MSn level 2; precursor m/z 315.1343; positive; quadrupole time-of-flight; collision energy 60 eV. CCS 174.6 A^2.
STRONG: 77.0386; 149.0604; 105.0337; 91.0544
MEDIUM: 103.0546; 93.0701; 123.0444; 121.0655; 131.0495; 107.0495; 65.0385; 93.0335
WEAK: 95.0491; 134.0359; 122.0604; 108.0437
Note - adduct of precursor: [M+H]+
Q: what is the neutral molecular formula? C17H18N2O4
Can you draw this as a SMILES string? COc1ccc(NC(=O)NCc2cccc3c2OCCO3)cc1
